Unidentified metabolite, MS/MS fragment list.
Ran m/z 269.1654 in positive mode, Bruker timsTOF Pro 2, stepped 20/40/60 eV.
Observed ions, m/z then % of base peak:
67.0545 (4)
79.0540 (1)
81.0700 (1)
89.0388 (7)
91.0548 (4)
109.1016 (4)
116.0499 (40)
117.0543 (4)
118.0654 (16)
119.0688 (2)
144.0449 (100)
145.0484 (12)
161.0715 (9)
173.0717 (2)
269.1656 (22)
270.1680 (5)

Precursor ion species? [M+H]+. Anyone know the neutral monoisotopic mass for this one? 268.1576. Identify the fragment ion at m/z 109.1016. C8H13+. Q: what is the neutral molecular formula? C17H20N2O. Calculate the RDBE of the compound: 9. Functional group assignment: amide; benzene ring; indole. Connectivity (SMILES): O=C(NC1CC12CCCCC2)c1ccc2cc[nH]c2c1.
